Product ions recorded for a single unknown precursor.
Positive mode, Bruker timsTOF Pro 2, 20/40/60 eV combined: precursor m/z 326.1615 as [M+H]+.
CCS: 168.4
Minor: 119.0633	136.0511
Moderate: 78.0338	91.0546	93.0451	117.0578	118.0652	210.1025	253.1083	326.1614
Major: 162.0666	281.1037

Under [M+H]+, neutral M equals 326.1615 - 1.0073 = 325.1542 Da.
Within 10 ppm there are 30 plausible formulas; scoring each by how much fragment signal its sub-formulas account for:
C17H19N5O2 +1.1 ppm, 98%
C14H20FN5O3 -2.4 ppm, 90%
C12H20ClN9 +3.7 ppm, 90%
On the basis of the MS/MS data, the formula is C17H19N5O2 (+1.1 ppm; 11 rings and double bonds).
My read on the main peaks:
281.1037 C15H13N4O2+, loss of dimethylamine or ethylamine (C2H7N)
253.1083 C14H13N4O+, loss of C3H7NO
162.0666 C8H8N3O+, loss of C9H12N2O
136.0511 C6H6N3O+, loss of C11H14N2O
118.0652 C8H8N+, loss of C9H12N4O2
117.0578 C8H7N+, loss of C9H13N4O2
91.0546 C7H7+, loss of C10H13N5O2
Portions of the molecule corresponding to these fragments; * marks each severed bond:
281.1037 *C(=O)c1cccc(NCCn2nc3ccccn3c2=O)c1
253.1083 *c1cccc(NCCn2nc3ccccn3c2=O)c1
162.0666 *CCn1nc2ccccn2c1=O
136.0511 *n1nc2ccccn2c1=O
Answer: C17H19N5O2, CN(C)C(=O)c1cccc(NCCn2nc3ccccn3c2=O)c1
